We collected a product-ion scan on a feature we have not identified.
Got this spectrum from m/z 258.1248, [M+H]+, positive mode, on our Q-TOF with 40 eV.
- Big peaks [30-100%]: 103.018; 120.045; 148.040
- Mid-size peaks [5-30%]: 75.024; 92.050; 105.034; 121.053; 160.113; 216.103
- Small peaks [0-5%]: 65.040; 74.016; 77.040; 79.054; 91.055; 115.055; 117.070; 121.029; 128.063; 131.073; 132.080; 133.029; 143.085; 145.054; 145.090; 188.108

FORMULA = C14H15N3O2
SMILES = O=C(NC1CCCC1)c1ccc(-c2ncno2)cc1
